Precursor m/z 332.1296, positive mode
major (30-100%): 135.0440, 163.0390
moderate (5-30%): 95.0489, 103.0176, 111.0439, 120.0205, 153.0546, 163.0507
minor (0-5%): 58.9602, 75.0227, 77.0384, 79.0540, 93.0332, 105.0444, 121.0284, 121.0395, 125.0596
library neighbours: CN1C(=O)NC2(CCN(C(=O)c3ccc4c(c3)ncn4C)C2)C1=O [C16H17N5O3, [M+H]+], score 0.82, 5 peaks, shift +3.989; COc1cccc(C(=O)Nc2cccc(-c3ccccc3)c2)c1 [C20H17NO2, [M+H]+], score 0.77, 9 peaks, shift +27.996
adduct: [M+H]+
formula: C18H18FNO4
fragments: 163.0390 C9H7O3+, 135.0440 C8H7O2+, 120.0205 C7H4O2+, 103.0176 C7H3O+, 95.0489 C6H7O+
smiles: COC(=O)c1ccc(C(=O)NCC(OC)c2cccc(F)c2)cc1
instrument: Orbitrap ID-X
collision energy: 60% (normalized)
